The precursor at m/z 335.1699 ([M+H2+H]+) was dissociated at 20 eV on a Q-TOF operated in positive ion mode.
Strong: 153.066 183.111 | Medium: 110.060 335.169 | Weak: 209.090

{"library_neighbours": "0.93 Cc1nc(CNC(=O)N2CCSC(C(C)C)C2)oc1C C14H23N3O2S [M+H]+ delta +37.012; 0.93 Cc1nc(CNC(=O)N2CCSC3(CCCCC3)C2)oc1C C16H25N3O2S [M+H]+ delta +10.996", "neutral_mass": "332.1485", "candidate_formulas": "C16H28O3S2 (-3.1 ppm), C16H20N4O4 (-4.5 ppm), C10H26FN4O3PS (+6.8 ppm), C17H16N8 (-8.5 ppm), C19H19F3N2 (-9.2 ppm); 50 CHNOPSFCl formulas within 10 ppm", "formula": "C16H20N4O4", "rdbe": "9", "smiles": "Cc1cc(C(=O)N2CCOC(c3nnc(C(C)C)o3)C2)cc(O)n1"}
